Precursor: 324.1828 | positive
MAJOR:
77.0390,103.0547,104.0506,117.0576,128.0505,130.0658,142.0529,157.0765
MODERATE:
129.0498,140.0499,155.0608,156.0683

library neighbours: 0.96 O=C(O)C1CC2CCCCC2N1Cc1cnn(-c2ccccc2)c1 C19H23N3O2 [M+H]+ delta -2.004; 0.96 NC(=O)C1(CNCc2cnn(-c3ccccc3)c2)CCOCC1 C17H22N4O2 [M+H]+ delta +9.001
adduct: [M+H]+
neutral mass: 323.1746
formula: C18H21N5O
fragments: 157.0765 C10H9N2+, 128.0505 C9H6N+, 77.0390 C6H5+
diagnostic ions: 77.0390 = phenyl
smiles: c1ccc(-n2cc(Cn3nccc3NC3CCCOC3)cn2)cc1
instrument: Bruker timsTOF Pro 2
collision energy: 60 eV
ccs: 180.8
